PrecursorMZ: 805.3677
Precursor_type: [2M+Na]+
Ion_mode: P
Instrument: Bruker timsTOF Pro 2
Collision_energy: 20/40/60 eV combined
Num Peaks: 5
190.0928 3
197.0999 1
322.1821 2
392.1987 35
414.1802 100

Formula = C23H25N3O3
Groups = amide, benzene ring
Smiles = c1(OCC(=O)N2CCCCCC2c2ncon2)ccccc1Cc1ccccc1
